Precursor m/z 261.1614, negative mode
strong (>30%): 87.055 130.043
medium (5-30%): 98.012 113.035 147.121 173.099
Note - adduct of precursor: [M-H]-. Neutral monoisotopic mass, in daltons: 262.1681. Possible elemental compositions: C8H22N8S (-0.5 ppm), C15H22N2O2 (+2.1 ppm), C13H27O3P (-4.2 ppm), C14H27ClO2 (-4.9 ppm), C8H19FN8O (+8.0 ppm); 7 CHNOPSFCl formulas within 10 ppm. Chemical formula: C15H22N2O2. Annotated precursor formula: C15H21N2O2-. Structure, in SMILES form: CCCCc1ccc(CC(=O)NC(C)C(N)=O)cc1. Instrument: Bruker timsTOF Pro 2. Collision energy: 40 eV. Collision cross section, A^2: 173.6.
